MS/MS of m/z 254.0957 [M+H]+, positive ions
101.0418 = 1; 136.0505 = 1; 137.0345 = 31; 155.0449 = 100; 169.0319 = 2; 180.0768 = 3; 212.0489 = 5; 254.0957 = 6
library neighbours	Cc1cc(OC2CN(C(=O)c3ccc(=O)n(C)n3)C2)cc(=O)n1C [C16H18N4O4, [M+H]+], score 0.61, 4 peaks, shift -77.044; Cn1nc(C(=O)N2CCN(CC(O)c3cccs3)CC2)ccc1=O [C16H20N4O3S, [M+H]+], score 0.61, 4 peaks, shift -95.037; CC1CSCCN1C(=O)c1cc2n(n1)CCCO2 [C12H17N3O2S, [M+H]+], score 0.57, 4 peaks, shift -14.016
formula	C11H15N3O2S
fragments	212.0489 C8H10N3O2S+, 137.0345 C6H5N2O2+
groups	amide, thioether, pyrazole
smiles	C1CSCC(C)N1C(=O)c1cc2n(n1)CCO2
instrument	Orbitrap ID-X
collision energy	30% (normalized)
